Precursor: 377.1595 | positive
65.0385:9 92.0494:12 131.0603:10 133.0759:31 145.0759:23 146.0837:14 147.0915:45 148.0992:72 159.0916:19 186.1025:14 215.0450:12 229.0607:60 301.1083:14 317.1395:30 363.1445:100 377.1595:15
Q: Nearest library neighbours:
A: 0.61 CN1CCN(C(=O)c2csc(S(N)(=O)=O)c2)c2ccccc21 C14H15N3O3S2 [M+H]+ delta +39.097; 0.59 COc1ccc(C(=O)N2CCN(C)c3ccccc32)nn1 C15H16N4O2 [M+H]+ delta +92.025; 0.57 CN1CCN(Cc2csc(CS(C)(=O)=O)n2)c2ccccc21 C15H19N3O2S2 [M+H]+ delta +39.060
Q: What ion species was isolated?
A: [M+H]+
Q: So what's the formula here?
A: C21H20N4O3
Q: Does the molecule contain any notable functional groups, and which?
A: ester; amide; methoxy; aniline nitrogen; benzene ring; pyrazole
Q: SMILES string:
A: COC(=O)c1cc(C(=O)N2CCN(C)c3ccccc32)n(-c2ccccc2)n1
Q: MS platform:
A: Orbitrap ID-X, MSn scans merged into one pseudo-MS2
Q: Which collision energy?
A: stepped or merged NCE 20/30/40/60
